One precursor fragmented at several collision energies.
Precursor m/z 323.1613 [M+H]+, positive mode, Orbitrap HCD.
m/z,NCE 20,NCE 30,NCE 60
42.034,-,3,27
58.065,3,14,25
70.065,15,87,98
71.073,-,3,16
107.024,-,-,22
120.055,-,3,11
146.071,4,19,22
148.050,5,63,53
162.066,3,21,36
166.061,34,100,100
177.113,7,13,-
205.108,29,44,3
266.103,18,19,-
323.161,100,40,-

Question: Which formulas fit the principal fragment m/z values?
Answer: 266.103 C14H12N5O+; 177.113 C9H13N4+; 146.071 C8H8N3+; 120.055 C6H6N3+; 71.073 C4H9N+; 70.065 C4H8N+; 58.065 C3H8N+; 42.034 C2H4N+
Question: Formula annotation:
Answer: C17H18N6O
Question: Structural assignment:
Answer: CN1CCN(c2ncncc2-c2nc(-c3ccccc3)no2)CC1
